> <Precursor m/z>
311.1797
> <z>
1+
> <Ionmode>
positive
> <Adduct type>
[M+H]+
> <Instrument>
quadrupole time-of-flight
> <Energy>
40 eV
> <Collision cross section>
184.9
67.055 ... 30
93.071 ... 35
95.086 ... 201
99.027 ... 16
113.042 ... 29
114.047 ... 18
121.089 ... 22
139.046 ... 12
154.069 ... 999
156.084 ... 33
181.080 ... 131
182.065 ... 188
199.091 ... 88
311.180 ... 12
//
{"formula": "C16H26N2O2S", "smiles": "CC(C)c1nc(CC(=O)NC2CCC(CO)CC2)sc1C"}
